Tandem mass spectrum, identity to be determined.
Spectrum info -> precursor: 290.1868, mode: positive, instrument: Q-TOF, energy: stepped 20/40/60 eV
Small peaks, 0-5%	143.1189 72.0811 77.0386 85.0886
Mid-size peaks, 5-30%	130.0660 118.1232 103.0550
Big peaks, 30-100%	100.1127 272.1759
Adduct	[M+H]+
Neutral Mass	289.1790
Precursor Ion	C16H24N3O2+
Fragments	272.1759 C16H22N3O+; 130.0660 C9H8N+; 118.1232 C6H16NO+; 103.0550 C8H7+; 100.1127 C6H14N+
Neutral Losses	H2O (water) to 272.1759
Diagnostic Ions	77.0386 = phenyl
Formula	C16H23N3O2
Rdbe	7
Groups	alcohol; nitrile; urea; benzene ring
Smiles	C(N(CC)C(=O)NC(C)c1cccc(C#N)c1)C(C)(C)O
